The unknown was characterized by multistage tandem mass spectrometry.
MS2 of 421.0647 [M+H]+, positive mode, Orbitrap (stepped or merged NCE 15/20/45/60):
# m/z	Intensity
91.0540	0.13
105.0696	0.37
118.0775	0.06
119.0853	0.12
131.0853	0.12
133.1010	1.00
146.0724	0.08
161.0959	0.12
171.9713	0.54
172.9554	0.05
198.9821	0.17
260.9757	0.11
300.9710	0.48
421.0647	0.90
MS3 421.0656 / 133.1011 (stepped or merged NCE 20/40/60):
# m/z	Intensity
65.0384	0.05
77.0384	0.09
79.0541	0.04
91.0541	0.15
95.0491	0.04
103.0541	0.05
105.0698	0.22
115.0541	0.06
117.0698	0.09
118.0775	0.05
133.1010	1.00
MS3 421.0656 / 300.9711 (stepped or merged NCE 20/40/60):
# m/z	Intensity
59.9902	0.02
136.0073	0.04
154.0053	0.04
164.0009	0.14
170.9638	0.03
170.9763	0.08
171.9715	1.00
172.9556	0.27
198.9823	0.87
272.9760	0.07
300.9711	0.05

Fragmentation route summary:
C19H19Cl2N4OS+, minus C9H6Cl2N4OS gives C10H13+
C19H19Cl2N4OS+, minus C9H12 gives C10H7Cl2N4OS+
Molecular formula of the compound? C19H18Cl2N4OS. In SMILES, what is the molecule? Cc1cc(C)c(C(=O)CSc2nnc(-c3ccc(Cl)cc3Cl)n2N)c(C)c1.
